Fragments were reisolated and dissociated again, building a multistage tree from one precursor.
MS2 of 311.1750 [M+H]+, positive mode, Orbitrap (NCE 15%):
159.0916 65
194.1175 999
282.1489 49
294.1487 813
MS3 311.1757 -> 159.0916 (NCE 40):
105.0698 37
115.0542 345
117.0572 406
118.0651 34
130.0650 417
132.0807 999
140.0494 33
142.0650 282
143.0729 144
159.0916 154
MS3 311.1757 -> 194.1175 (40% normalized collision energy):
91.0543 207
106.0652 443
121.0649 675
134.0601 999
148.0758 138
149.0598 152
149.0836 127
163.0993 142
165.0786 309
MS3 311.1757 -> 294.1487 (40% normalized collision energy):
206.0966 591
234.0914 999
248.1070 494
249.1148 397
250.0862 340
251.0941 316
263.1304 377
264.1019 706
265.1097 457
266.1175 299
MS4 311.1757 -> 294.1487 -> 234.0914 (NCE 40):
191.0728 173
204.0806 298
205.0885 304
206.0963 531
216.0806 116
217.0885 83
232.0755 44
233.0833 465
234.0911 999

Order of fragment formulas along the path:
C19H23N2O2+ -(C9H12O2)-> C10H11N2+
C19H23N2O2+ -(C8H7N)-> C11H16NO2+
C19H23N2O2+ -(H3N)-> C19H20NO2+ -(C3H8O)-> C16H12NO+
Deduce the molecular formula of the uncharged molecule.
C19H22N2O2
Q: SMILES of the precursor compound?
CCOc1ccc(C(CN)c2c[nH]c3ccccc23)cc1OC
